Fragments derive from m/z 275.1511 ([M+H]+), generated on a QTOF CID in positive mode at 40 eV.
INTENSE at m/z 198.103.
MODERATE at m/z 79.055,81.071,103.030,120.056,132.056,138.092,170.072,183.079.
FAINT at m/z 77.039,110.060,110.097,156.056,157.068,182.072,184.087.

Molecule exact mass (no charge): 274.1430
Determine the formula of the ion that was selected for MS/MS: C14H19N4O2+
Fragment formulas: 198.103 C12H12N3+, 132.056 C7H6N3+, 79.055 C6H7+
Fragment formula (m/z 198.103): C12H12N3+
Name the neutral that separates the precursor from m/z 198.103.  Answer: C2H7NO2
Formula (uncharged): C14H18N4O2
rdbe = 8
What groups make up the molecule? amide; alcohol; aniline nitrogen; nitrile; pyridine; piperidine
2D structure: CNC(=O)CC1(O)CCCN(c2cccc(C#N)n2)C1
